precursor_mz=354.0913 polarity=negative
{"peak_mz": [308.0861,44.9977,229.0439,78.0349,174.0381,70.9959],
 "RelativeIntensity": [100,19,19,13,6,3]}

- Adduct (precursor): [M+HCOO]-
- Uncharged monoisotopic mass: 309.0936
- Formula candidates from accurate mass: C17H15N3OS (-1.6 ppm), C11H14F3N3O4 (-1.8 ppm), C9H17ClFN7S (-2.5 ppm), C10H17F5NO2P (+4.5 ppm); 22 CHNOPSFCl formulas within 5 ppm
- Neutral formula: C17H15N3OS
- Assign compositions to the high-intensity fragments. 308.0861 C17H14N3OS-, 229.0439 C12H9N2OS-, 174.0381 C10H8NS-, 78.0349 C5H4N-
- Detected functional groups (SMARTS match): amide; benzene ring; pyridine; thiazole
- Structure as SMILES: Cc1csc(-c2ccc(CNC(=O)c3cccnc3)cc2)n1
- Known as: N-{[4-(4-METHYL-1,3-THIAZOL-2-YL)PHENYL]METHYL}PYRIDINE-3-CARBOXAMIDE
- Instrument: Orbitrap ID-X, MSn scans merged into one pseudo-MS2
- Which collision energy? stepped or merged NCE 15/20/40/60
